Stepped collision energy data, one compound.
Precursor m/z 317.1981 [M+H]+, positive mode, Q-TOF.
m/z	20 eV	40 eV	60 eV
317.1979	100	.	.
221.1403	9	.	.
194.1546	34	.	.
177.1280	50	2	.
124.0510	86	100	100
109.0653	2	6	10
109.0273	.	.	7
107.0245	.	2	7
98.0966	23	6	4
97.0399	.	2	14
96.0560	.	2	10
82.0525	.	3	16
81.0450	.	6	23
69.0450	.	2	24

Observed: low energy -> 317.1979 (C17H25N4O2+) base peak; high energy -> 124.0510 (C5H6N3O+) base peak.
Can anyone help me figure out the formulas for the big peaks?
194.1546 C12H20NO+; 177.1280 C12H17O+; 124.0510 C5H6N3O+; 109.0653 C7H9O+; 98.0966 C6H12N+; 82.0525 C4H6N2+; 81.0450 C4H5N2+; 69.0450 C3H5N2+
Predicted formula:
C17H24N4O2
Proposed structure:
C1(c2ccc(CC)o2)CC(C)CCN1C(=O)Nc1cnn(C)c1
Putative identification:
2-(5-ethylfuran-2-yl)-4-methyl-N-(1-methyl-1H-pyrazol-4-yl)piperidine-1-carboxamide
